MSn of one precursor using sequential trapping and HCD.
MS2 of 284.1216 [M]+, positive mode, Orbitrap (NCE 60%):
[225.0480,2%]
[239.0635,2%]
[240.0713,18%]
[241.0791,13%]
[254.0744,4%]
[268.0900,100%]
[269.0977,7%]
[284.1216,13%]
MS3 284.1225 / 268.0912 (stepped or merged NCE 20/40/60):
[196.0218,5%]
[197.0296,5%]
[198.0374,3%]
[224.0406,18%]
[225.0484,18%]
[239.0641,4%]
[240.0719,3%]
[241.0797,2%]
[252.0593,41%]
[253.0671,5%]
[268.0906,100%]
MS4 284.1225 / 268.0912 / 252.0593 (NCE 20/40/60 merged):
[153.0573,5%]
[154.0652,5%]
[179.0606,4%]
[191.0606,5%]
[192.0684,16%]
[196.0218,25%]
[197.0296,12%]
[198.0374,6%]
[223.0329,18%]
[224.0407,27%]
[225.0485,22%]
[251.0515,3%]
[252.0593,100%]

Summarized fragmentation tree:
C16H18N3S+, minus CH4 gives C15H14N3S+, minus CH4 gives C14H10N3S+
{"formula": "C16H18N3S+", "smiles": "CN(C)c1ccc2nc3ccc(=[N+](C)C)cc-3sc2c1"}
